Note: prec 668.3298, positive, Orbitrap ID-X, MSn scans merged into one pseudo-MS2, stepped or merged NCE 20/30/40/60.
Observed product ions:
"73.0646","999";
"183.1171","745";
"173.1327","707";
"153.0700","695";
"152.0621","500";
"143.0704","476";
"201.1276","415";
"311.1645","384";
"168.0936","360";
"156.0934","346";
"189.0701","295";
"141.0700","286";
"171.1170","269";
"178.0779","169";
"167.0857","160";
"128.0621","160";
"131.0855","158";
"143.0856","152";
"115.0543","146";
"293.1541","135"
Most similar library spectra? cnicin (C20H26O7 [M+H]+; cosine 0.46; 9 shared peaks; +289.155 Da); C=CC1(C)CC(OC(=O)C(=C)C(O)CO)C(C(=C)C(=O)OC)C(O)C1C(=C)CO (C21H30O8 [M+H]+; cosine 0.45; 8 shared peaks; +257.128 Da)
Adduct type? [M+NH4]+
What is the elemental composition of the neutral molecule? C33H46O13
Top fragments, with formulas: 143.0856 C11H11+, 143.0704 C7H11O3+, 131.0855 C10H11+, 73.0646 C4H9O+
Anyone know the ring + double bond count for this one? 11
Assign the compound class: Carboxylic acids and derivatives / Pentacarboxylic acids and derivatives
Natural-product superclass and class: Terpenoids / Diterpenoids
Identify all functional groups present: ester, epoxide
SMILES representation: CCC(C)(OC(C)=O)C(=O)OC1C(OC(C)=O)CC2C(C)(C3CC4C=COC4O3)C(C)CC(OC(C)=O)C2(COC(C)=O)C12CO2
What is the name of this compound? Clerodendrin b acetate
